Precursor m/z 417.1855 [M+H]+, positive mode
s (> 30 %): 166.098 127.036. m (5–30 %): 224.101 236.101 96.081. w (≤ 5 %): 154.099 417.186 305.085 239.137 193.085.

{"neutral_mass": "416.1772", "candidate_formulas": "C17H23F3N6O3 (-0.4 ppm), C20H22F2N6O2 (+2.4 ppm), C13H25N10O4P (-3.8 ppm), C25H30ClFS (+10.0 ppm); 140 CHNOPSFCl formulas within 10 ppm", "formula": "C20H22F2N6O2", "fragments": "236.101 C12H12F2N3+, 224.101 C11H12F2N3+, 127.036 C7H5F2+", "groups": "amide; benzene ring; pyrazole; aryl fluoride", "smiles": "c1(Cn2ncc(C)c2NC(=O)Cn2nc3n(c2=O)CCCCC3)cc(F)ccc1F", "instrument": "Bruker timsTOF Pro 2", "collision_energy": "40 eV", "ccs": "196.9"}
